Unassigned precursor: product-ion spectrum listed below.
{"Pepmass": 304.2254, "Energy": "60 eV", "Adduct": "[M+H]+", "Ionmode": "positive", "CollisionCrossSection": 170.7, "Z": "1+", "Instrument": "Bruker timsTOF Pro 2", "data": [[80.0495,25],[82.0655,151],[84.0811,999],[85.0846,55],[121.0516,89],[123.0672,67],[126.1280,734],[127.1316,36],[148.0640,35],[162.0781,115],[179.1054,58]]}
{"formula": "C15H25N7", "smiles": "CC(C)N1CCC(N(C)c2nc(N)c3cnn(C)c3n2)CC1"}
